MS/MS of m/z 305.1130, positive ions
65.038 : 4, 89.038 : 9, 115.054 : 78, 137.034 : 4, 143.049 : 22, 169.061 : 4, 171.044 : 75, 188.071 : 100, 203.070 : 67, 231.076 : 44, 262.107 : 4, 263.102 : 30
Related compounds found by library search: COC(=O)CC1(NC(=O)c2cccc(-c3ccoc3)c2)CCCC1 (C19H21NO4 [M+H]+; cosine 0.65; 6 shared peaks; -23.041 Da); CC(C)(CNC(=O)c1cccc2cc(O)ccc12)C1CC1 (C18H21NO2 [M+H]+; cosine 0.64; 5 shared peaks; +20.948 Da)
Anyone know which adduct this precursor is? [M+H]+
Which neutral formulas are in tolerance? C15H16N2O5 (-0.7 ppm), C18H21ClS (+1.6 ppm), C10H16F4N2O4 (+3.6 ppm); 21 CHNOPSFCl formulas within 5 ppm
Predicted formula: C15H16N2O5
Precursor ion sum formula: C15H17N2O5+
Calculate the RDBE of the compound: 9
Compound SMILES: COC(=O)C1C2c3ccccc3OC1(C)NC(=O)N2C(C)=O
Name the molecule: (Chimeric precursor selection)
MS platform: Orbitrap ID-X, MSn scans merged into one pseudo-MS2
CE: merged NCE 15/20/40/60
